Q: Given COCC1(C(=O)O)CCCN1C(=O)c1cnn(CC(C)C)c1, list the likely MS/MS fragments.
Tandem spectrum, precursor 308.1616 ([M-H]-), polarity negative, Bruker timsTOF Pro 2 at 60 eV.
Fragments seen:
Mass: 66.034, 67.032, 80.052, 82.067, 92.051, 94.067, 108.045, 123.091, 135.056, 161.072, 172.051, 174.069
Rel. Int.: 6, 7, 63, 83, 13, 44, 13, 21, 10, 13, 100, 22
assignment: C4H4N-, C3H3N2-, C5H6N-, C5H8N-, C6H6N-, C6H8N-, C6H6NO-, -, C7H7N2O-, C9H9N2O-, C9H6N3O-, C9H8N3O-
CCS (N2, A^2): 173.0
